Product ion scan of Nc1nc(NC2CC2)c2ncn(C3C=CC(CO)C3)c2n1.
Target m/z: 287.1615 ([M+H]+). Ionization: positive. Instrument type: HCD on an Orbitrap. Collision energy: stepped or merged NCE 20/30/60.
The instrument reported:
58.0649 (60, C3H8N+), 79.0540 (172, C6H7+), 109.0506 (53), 134.0458 (113, C5H4N5+), 150.0646 (196, C5H6N6+), 174.0773 (106, C8H8N5+), 191.1038 (999, C8H11N6+), 287.1614 (420, C14H19N6O+)
